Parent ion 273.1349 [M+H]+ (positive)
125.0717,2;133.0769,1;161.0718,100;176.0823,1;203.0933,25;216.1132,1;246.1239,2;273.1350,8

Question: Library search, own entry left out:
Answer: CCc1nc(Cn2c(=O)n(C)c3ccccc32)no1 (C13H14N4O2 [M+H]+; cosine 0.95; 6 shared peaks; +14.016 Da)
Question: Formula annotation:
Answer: C14H16N4O2
Question: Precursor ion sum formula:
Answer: C14H17N4O2+
Question: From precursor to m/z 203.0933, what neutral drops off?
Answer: C4H6O
Question: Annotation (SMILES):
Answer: CC(C)c1nc(Cn2c(=O)n(C)c3ccccc32)no1
Question: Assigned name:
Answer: 1-methyl-3-{[5-(propan-2-yl)-1,2,4-oxadiazol-3-yl]methyl}-2,3-dihydro-1H-1,3-benzodiazol-2-one
Question: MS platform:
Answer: Bruker timsTOF Pro 2
Question: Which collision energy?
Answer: 20 eV
Question: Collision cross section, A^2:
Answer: 160.7
